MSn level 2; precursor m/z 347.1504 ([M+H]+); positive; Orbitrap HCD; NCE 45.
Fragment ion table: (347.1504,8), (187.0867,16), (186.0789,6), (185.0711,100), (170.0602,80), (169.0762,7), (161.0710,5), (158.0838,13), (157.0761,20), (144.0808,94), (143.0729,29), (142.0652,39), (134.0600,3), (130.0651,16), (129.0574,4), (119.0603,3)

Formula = C20H18N4O2
Smiles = CC(=O)Nc1ccc(C=NNC(=O)c2cc3ccccc3nc2C)cc1
